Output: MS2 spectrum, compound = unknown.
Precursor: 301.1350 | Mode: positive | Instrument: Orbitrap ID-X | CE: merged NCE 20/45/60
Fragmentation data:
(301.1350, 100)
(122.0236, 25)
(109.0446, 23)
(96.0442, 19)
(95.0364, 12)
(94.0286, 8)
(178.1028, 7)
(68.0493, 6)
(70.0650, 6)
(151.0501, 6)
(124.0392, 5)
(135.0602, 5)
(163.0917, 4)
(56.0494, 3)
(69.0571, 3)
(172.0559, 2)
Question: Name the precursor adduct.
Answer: [M+H]+
Question: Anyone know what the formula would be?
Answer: C17H17FN2O2
Question: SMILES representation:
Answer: c1(C(=O)N2CCC(Cc3ccc(F)cc3)C2)cc[nH]c(=O)c1
